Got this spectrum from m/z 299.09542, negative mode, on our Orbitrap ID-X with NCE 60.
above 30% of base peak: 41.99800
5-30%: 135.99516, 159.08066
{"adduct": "[M-H]-", "neutral_mass": "300.1029", "formula": "C17H17ClN2O", "fragments": "41.99800 CNO-", "smiles": "Cc1cc(C)c(C=NNC(=O)c2cccc(Cl)c2)c(C)c1"}
